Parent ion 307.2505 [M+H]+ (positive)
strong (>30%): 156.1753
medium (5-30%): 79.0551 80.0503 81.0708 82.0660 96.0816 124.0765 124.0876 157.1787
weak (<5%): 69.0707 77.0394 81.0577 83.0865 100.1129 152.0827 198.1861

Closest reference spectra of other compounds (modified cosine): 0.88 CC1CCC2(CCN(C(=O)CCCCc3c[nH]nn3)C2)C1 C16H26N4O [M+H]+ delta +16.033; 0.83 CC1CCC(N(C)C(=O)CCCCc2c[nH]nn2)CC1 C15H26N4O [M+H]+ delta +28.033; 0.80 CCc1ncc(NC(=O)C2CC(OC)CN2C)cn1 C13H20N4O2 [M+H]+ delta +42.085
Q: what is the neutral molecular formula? C17H30N4O
The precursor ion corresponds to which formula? C17H31N4O+
Assign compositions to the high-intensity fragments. 156.1753 C10H22N+, 124.0876 C6H10N3+, 124.0765 C7H10NO+, 96.0816 C6H10N+, 82.0660 C5H8N+, 81.0708 C6H9+, 80.0503 C5H6N+, 79.0551 C6H7+
Interpret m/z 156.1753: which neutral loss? C7H9N3O
Annotation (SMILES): CC(C)(C)C1CCCN(C(=O)CCCCc2c[nH]nn2)CC1
Which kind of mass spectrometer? Bruker timsTOF Pro 2
CE: 40 eV
